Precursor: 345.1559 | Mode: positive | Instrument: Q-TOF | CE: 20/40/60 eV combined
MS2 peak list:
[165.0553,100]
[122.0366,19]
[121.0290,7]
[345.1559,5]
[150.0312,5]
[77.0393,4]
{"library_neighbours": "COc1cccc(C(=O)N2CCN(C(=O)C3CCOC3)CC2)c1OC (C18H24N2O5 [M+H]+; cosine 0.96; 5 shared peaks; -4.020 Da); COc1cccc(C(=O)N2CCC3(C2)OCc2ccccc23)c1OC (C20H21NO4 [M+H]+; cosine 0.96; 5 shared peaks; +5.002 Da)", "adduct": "[M+H]+", "neutral_mass": "344.1485", "formula": "C17H20N4O4", "fragments": "165.0553 C9H9O3+, 122.0366 C5H4N3O+, 121.0290 C7H5O2+, 77.0393 C6H5+", "name": "6-[4-(2,3-dimethoxybenzoyl)piperazin-1-yl]pyrimidin-4-ol", "smiles": "COc1cccc(C(=O)N2CCN(c3cc(O)ncn3)CC2)c1OC"}
